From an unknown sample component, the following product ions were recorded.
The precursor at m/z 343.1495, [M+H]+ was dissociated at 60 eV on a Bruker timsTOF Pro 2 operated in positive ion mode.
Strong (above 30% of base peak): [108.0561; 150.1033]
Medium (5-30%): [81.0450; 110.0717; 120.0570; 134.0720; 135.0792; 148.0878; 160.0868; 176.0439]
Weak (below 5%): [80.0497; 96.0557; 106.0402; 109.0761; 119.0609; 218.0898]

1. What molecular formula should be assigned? C14H17F3N6O
2. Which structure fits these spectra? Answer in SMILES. Cn1ccc(N2CCCC(Nc3ccn(CC(F)(F)F)n3)C2=O)n1
3. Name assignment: 1-(1-methyl-1H-pyrazol-3-yl)-3-{[1-(2,2,2-trifluoroethyl)-1H-pyrazol-3-yl]amino}piperidin-2-one
